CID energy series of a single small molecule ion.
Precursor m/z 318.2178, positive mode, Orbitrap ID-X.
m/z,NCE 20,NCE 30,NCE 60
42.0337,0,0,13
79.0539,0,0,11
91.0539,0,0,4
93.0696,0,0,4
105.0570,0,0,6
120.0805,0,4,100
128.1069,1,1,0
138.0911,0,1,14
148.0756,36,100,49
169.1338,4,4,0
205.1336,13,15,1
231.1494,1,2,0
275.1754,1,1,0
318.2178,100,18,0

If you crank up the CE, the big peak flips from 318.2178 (C18H28N3O2+) to 120.0805 (C8H10N+).
Adduct	[M+H]+
Formula	C18H27N3O2
Smiles	CN(C)c1cccc(C(=O)N2CCCN(C3CCOC3)CC2)c1
